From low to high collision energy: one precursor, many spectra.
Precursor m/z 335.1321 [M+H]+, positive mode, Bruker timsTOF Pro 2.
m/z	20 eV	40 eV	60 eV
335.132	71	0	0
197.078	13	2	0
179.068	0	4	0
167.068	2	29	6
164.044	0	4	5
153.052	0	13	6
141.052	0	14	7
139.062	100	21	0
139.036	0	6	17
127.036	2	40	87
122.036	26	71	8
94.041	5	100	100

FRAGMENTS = 197.078 C11H11F2O+, 167.068 C10H9F2+, 153.052 C9H7F2+, 141.052 C8H7F2+, 139.036 C8H5F2+, 127.036 C7H5F2+
FORMULA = C16H16F2N4O2
SMILES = Fc1ccc(C2(NC(=O)c3nccnc3N)CCOCC2)c(F)c1
